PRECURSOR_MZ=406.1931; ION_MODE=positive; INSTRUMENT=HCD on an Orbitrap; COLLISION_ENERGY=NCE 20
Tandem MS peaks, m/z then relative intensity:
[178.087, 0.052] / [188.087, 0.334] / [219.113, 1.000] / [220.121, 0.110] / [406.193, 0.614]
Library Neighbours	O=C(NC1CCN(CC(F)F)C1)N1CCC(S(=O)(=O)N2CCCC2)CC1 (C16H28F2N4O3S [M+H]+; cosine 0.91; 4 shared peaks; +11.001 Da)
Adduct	[M+H]+
Neutral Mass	405.1853
Candidate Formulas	C15H26F2N7O2P (+1.1 ppm), C24H24FN3O2 (+1.4 ppm), C23H29ClFNO2 (-3.1 ppm), C15H30ClF2N3O5 (+4.0 ppm), C27H23N3O (+4.2 ppm); 52 CHNOPSFCl formulas within 5 ppm
Formula	C24H24FN3O2
Name	Adoprazine
Smiles	c1ncc(-c2ccc(F)cc2)cc1CN1CCN(c2cccc3c2OCCO3)CC1
